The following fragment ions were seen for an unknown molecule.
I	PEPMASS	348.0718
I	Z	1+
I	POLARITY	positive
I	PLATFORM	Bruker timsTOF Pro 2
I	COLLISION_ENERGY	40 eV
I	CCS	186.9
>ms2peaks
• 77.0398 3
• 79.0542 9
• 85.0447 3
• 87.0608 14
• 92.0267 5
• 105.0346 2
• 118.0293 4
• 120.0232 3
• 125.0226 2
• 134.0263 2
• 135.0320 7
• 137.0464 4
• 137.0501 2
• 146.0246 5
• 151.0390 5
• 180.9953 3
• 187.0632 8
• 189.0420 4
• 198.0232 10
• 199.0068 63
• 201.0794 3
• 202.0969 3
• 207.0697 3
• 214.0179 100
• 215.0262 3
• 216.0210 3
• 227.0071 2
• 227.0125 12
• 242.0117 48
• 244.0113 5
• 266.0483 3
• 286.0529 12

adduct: [M+H]+
neutral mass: 347.0639
precursor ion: C14H16F2NO5S+
fragments: 242.0117 C9H8NO5S+; 87.0608 C5H8F+; 79.0542 C6H7+
formula: C14H15F2NO5S
rdbe: 7
groups: carboxylic acid, amide, benzene ring
smiles: CS(=O)(=O)c1cc(NC(=O)CC2CC(F)(F)C2)cc(C(=O)O)c1
